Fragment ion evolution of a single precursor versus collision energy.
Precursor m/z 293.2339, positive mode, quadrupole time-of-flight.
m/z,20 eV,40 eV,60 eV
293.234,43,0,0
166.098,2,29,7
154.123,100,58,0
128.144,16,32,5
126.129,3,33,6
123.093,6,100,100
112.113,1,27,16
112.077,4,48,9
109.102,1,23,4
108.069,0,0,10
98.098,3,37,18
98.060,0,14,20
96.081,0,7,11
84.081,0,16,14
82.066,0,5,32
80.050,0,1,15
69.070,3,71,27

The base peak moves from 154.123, C9H16NO+, at the lowest energy to 123.093, C7H11N2+, at the highest.
{"adduct": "[M+H]+", "fragments": "166.098 C8H12N3O+, 154.123 C9H16NO+, 128.144 C8H18N+, 126.129 C8H16N+, 123.093 C7H11N2+, 112.113 C7H14N+, 112.077 C6H10NO+, 109.102 C8H13+", "formula": "C16H28N4O", "name": "N-[2-(1,5-dimethyl-1H-pyrazol-4-yl)ethyl]-3,5-dimethylazepane-1-carboxamide", "smiles": "n1(C)ncc(CCNC(=O)N2CCC(C)CC(C)C2)c1C"}
